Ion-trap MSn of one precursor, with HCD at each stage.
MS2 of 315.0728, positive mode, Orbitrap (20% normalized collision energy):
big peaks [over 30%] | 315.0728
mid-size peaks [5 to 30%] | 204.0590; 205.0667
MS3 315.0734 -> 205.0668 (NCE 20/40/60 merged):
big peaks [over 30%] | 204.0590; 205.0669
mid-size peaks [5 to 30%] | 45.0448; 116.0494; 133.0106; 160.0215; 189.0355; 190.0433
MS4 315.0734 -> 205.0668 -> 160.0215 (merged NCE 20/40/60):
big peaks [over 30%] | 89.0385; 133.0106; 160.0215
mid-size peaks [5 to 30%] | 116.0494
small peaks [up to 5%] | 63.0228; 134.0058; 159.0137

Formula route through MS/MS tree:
C15H15N4S2+ -(C5H4NS)-> C10H11N3S+ -(CH5N2)-> C9H6NS+
Adduct	[M+H]+
Formula	C15H14N4S2
Smiles	C(=NNc1ncnc2sc3c(c12)CCCC3)c1cccs1
Name	2-thiophenecarbaldehyde 5,6,7,8-tetrahydro[1]benzothieno[2,3-d]pyrimidin-4-ylhydrazone
